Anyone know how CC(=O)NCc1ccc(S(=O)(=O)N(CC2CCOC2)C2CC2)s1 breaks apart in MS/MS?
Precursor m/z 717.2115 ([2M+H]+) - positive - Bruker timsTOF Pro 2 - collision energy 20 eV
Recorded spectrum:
big peaks (> 30 %): 359.109 [C15H23N2O4S2+] | small peaks (≤ 5 %): 291.063
